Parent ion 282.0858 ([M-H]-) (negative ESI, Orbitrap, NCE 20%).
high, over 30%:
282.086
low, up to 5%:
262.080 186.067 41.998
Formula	C13H12F3N3O
Smiles	O=C(Cc1c[nH]c2ncccc12)N1CC(C(F)(F)F)C1
